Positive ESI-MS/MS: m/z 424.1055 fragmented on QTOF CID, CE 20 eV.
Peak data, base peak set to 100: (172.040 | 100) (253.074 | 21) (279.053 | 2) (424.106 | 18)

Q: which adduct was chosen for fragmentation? [M+H]+
Monoisotopic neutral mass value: 423.0977
Ion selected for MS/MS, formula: C18H17F3N5O2S+
Product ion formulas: 253.074 C8H12F3N4S+
Label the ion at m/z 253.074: C8H12F3N4S+
Identify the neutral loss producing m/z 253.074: C10H5NO2
Chemical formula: C18H16F3N5O2S
Compute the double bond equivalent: 12
Which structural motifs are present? amide; benzene ring; pyridine; trifluoromethyl
What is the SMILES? O=C(c1c[nH]c(=O)c2ccccc12)N1CCCN(c2nnc(C(F)(F)F)s2)CC1
Title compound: 4-{4-[5-(trifluoromethyl)-1,3,4-thiadiazol-2-yl]-1,4-diazepane-1-carbonyl}-1,2-dihydroisoquinolin-1-one
